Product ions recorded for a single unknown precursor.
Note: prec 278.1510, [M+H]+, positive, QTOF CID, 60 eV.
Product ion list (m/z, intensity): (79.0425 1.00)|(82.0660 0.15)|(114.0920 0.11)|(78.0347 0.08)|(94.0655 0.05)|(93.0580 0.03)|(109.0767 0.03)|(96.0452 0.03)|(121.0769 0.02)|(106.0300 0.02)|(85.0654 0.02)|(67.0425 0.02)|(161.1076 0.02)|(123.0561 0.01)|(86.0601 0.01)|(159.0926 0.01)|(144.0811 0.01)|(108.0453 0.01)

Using [M+H]+, the arithmetic 278.1510 - 1.0073 gives 277.1437 Da for M.
Accurate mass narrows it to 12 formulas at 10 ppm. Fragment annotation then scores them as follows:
C11H20FN3O4 -0.2 ppm, 88%
C14H19N3O3 +3.9 ppm, 100%
C9H20ClN7O +7.0 ppm, 90%
C8H20N7O2P +7.6 ppm, 97%
C9H17F2N7O -9.2 ppm, 99%
Tied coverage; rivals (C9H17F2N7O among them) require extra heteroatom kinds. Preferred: C14H19N3O3, +3.9 ppm, RDBE 7.
Fragment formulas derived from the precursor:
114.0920 C6H12NO+, loss of C8H8N2O2
94.0655 C6H8N+, loss of C8H12N2O3
93.0580 C6H7N+, loss of C8H13N2O3
82.0660 C5H8N+, loss of C9H12N2O3
79.0425 C5H5N+, loss of C9H15N2O3
78.0347 C5H4N+, loss of C9H16N2O3
Bond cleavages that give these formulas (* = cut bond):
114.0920 *N1CCCC1(*)COC
79.0425 *c1ccncc1
78.0347 *c1ccncc1
We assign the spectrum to 2-(methoxymethyl)-N-methyl-1-(pyridine-4-carbonyl)pyrrolidine-2-carboxamide, formula C14H19N3O3, SMILES CNC(=O)C1(COC)CCCN1C(=O)c1ccncc1.
